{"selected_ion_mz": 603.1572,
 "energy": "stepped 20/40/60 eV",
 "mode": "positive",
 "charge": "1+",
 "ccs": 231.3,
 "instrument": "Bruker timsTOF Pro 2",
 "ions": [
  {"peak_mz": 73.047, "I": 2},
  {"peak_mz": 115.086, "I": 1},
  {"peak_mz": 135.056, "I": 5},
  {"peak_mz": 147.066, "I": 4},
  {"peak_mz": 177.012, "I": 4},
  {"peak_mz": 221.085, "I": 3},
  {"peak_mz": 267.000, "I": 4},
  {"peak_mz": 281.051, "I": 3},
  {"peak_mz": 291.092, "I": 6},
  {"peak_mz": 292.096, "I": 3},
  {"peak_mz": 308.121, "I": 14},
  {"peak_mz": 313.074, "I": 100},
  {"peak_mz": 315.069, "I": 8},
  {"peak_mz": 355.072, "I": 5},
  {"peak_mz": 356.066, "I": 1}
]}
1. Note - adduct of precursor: [2M+Na]+
2. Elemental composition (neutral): C13H14N4O2S
3. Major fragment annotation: 221.085 C10H13N4S+, 147.066 C7H7N4+, 135.056 C7H7N2O+
4. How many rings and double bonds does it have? 9
5. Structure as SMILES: NC(=O)C1CCN(C(=O)c2cc(-c3cccs3)[nH]n2)C1
